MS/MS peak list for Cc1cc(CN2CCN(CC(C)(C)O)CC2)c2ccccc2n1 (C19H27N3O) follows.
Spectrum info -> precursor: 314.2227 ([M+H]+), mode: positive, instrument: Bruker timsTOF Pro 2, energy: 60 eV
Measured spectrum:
dominant: 144.0812 [C10H10N+] | intermediate: 97.0764 [C5H9N2+] 98.0836 [C5H10N2+] 99.0920 [C5H11N2+] 115.0546 116.0499 127.0547 [C10H7+] 128.0498 [C9H6N+] 128.0621 129.0698 143.0734 [C10H9N+] 156.0811 [C11H10N+] 157.0891 [C11H11N+] | minor: 70.0657 [C4H8N+] 77.0389 [C6H5+] 98.0964 [C6H12N+] 103.0542 141.0569 [C10H7N+] 154.0655 [C11H8N+] 170.0971 [C12H12N+]
CCS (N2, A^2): 186.1
